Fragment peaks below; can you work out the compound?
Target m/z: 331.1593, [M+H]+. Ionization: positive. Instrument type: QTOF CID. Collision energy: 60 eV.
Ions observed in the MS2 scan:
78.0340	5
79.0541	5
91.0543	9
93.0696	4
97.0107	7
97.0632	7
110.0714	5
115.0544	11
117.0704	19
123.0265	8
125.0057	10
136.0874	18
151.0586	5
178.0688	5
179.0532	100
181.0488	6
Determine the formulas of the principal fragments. 179.0532 C10H11OS+, 136.0874 C7H10N3+, 125.0057 C6H5OS+, 123.0265 C7H7S+, 97.0107 C5H5S+
Peak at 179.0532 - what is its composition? C10H11OS+
Molecular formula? C17H22N4OS
Sum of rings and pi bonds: 9
Groups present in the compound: amide; thiophene
Which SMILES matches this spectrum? Cc1nnc2n1CC(NC(=O)c1cc3c(s1)CCCCC3)CC2
